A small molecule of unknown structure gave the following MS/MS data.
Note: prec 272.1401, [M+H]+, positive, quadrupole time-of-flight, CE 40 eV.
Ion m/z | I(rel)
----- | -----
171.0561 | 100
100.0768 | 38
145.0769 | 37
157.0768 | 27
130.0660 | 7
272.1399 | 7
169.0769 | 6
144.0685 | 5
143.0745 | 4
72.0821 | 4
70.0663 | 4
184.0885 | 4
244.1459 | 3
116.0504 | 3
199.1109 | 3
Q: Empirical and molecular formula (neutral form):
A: C15H17N3O2
Q: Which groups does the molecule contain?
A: amide, tertiary amine, benzene ring, pyridine, morpholine
Q: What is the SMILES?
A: CN1CCOC(C(=O)Nc2cccc3cnccc23)C1
